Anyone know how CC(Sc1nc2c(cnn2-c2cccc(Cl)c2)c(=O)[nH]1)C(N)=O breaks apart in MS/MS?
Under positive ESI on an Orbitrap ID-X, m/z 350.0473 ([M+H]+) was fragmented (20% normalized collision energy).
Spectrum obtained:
strong (>30%): 333.021 305.026
medium (5-30%): 246.043
weak (<5%): 264.053 79.021
